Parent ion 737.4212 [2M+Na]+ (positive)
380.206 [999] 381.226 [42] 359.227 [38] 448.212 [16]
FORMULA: C19H27N5O2
INSTRUMENT: Bruker timsTOF Pro 2
COLLISION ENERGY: 20 eV
CCS: 267.1
